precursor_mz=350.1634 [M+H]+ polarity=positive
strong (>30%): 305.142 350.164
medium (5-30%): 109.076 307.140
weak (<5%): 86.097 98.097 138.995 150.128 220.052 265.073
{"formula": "C18H24ClN3O2", "neutral_losses": "CH3NO (formamide (or NH3 + CO)) to 305.142", "smiles": "C1CC(C(N)=O)(N2CCCCC2)CCN1C(=O)c1ccccc1Cl", "instrument": "Bruker timsTOF Pro 2", "collision_energy": "20 eV", "ccs": "180.3"}
